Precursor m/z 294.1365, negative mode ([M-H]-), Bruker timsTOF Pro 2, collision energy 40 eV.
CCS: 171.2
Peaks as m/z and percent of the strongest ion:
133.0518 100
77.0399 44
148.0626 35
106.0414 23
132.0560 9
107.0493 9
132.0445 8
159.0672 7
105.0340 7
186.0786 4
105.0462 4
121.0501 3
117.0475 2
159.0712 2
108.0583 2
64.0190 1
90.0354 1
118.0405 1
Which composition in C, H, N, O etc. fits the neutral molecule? C16H17N5O. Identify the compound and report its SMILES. n1nc(C)n2nc(NC3CCOC3c3ccccc3)ccc12.
